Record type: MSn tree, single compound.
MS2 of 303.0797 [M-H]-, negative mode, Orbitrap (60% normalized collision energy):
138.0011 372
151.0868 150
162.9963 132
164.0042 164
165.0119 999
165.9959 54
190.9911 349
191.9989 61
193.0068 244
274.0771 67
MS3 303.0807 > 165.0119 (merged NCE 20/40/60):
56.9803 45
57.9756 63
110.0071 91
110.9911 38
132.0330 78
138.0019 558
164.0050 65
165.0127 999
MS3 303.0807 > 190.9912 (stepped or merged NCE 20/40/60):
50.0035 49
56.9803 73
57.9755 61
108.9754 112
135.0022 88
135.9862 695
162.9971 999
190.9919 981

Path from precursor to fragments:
C15H15N2O3S- -(C8H10O2)-> C7H5N2OS-
C15H15N2O3S- -(C7H12O)-> C8H3N2O2S-
formula	C15H16N2O3S
smiles	C1CCCCC1C(=O)Nc1nc2cc3c(cc2s1)OCO3
